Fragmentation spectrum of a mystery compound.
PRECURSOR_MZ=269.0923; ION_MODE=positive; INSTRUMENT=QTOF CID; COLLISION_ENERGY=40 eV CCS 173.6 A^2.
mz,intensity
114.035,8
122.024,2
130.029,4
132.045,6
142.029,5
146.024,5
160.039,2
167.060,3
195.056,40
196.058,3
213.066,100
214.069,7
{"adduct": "[M+H-CH3OH]+", "formula": "C16H16N2O4", "name": "methyl 2-(2-cyclobutyl-1,3-oxazole-4-amido)benzoate", "smiles": "COC(=O)c1ccccc1NC(=O)c1coc(C2CCC2)n1"}
